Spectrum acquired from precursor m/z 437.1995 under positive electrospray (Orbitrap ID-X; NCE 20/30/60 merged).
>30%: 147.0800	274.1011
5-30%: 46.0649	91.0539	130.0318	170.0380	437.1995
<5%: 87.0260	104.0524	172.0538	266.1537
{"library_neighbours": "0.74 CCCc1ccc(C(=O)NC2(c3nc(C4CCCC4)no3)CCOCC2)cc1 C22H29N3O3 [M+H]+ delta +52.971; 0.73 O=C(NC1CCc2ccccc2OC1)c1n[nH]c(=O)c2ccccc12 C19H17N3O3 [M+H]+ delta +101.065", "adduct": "[M+H]+", "neutral_mass": "436.1933", "formula": "C24H28N4O2S", "fragments": "274.1011 C14H16N3OS+; 147.0800 C10H11O+; 91.0539 C7H7+", "diagnostic_ions": "91.0539 = benzyl/tropylium", "rdbe": "13", "smiles": "N1(c2nnc(C(Cc3ccccc3)NC(=O)c3ccc(C(C)C)cc3)o2)CCSCC1"}
